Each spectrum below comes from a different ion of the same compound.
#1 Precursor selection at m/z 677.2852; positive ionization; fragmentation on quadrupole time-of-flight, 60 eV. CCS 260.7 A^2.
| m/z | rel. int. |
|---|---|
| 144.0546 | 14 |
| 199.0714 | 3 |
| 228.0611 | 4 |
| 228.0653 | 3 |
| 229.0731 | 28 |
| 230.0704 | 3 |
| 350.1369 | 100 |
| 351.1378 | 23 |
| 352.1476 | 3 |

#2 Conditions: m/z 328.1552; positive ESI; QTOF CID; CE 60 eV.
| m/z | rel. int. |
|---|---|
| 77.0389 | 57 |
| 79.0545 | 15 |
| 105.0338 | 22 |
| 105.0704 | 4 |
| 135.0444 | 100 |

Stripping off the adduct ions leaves 327.1480 from 677.2852 as [2M+Na]+, 327.1479 from 328.1552 as [M+H]+.
Top-ranked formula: C19H21NO4
Peak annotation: from the [2M+Na]+ precursor, 350.1369 C19H21NNaO4+, 228.0611 C11H11NNaO3+, 144.0546 C8H9NaO+
Identify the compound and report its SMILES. Cc1ccc(OC(C)C(=O)NCc2ccc3c(c2)OCO3)cc1C
